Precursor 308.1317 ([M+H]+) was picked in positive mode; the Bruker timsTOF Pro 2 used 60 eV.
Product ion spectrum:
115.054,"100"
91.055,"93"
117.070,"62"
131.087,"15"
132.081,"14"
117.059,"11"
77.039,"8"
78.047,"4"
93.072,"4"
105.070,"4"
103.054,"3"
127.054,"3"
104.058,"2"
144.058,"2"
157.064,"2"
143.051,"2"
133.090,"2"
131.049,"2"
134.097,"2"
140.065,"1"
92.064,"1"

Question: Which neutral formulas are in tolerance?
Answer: C10H20F3NO6 (+0.5 ppm), C16H21NO3S (+0.7 ppm), C9H15F6N5 (+4.1 ppm), C15H24Cl2FN (-8.3 ppm); 32 CHNOPSFCl formulas within 10 ppm
Question: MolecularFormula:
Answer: C16H21NO3S
Question: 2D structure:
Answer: O=C(CS(=O)(=O)C1CCCC1)NC1CC1c1ccccc1
